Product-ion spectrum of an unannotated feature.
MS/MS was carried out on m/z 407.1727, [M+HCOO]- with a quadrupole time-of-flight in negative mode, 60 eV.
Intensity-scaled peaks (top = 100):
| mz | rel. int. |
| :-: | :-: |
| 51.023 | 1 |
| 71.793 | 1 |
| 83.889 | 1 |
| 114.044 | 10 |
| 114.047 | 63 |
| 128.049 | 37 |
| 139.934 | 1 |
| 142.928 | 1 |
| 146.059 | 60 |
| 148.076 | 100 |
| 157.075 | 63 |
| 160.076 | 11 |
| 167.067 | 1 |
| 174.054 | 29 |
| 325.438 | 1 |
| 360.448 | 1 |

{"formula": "C21H22N4O2", "groups": "amide; benzene ring; pyrazole", "smiles": "CNC(=O)c1cccc(CCNC(=O)c2cn(C)nc2-c2ccccc2)c1"}
